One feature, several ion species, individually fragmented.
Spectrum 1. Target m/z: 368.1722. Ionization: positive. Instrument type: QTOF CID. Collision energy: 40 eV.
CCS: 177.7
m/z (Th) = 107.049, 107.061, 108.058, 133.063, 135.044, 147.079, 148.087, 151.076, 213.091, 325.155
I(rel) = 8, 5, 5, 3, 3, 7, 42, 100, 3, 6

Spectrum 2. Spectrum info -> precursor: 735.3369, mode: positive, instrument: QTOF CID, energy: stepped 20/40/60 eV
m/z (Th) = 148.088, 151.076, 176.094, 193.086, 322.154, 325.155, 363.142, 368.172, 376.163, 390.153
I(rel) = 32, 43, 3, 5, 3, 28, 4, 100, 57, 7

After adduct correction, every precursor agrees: 367.1649 from 368.1722 as [M+H]+; 367.1648 from 735.3369 as [2M+H]+.
FORMULA	C19H21N5O3
FRAGMENTS	from the [2M+H]+ precursor, 368.172 C19H22N5O3+, 193.086 C11H13O3+, 176.094 C8H10N5+, 151.076 C9H11O2+
NAME	3-(3,4-dimethoxyphenyl)-N-[3-(5-methyl-1H-1,2,3,4-tetrazol-1-yl)phenyl]propanamide
SMILES	COc1ccc(CCC(=O)Nc2cccc(-n3nnnc3C)c2)cc1OC
